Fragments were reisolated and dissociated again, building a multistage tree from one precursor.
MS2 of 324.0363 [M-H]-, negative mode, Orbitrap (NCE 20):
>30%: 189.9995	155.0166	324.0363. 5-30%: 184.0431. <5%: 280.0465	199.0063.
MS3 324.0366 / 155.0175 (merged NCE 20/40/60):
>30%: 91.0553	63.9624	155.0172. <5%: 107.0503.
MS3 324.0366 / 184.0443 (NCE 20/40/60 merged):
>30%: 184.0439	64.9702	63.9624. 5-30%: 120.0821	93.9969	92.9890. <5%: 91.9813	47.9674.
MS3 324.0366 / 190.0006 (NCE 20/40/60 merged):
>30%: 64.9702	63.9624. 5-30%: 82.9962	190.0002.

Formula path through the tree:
C14H14NO4S2-, minus C7H7NO2S gives C7H7O2S-
C14H14NO4S2-, minus C6H4O2S gives C8H10NO2S-
C14H14NO4S2-, minus C8H6O2 gives C6H8NO2S2-
FORMULA: C14H15NO4S2
SMILES: Cc1ccc(C(=O)O)cc1S(=O)(=O)N(C)Cc1cccs1
